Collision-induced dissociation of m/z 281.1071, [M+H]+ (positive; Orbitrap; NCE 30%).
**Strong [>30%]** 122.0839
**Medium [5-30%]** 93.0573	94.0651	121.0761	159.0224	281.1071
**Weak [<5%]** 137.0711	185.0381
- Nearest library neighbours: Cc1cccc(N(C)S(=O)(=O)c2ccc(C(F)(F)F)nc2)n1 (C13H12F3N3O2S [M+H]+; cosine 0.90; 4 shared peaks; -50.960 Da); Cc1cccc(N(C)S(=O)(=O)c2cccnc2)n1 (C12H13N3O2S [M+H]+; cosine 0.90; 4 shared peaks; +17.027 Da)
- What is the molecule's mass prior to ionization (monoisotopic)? 280.0994
- What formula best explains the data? C12H16N4O2S
- Structural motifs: sulfonamide; pyridine; pyrazole
- Library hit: 1-ethyl-N-methyl-N-(6-methylpyridin-2-yl)-1H-pyrazole-4-sulfonamide
- 2D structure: CCn1cc(S(=O)(=O)N(C)c2cccc(C)n2)cn1
